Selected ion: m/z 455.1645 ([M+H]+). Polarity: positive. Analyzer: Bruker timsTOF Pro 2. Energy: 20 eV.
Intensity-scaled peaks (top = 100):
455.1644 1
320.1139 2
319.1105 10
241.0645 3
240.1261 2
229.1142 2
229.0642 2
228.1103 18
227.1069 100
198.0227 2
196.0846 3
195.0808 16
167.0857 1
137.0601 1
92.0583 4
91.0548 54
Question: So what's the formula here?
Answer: C24H26N2O5S
Question: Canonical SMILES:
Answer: COc1cc(CN(C)C(=O)c2ccccc2NS(C)(=O)=O)ccc1OCc1ccccc1
Question: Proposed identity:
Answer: N-{[4-(benzyloxy)-3-methoxyphenyl]methyl}-2-methanesulfonamido-N-methylbenzamide
